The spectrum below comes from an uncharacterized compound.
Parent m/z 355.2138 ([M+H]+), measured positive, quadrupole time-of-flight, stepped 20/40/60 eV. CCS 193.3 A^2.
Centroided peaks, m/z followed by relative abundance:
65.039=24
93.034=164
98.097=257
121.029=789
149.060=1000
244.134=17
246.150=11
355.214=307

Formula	C20H26N4O2
Smiles	CCOc1ccc(C(=O)N(Cc2cncnc2)C2CCCNCC2)cc1
Name	N-(azepan-4-yl)-4-ethoxy-N-[(pyrimidin-5-yl)methyl]benzamide
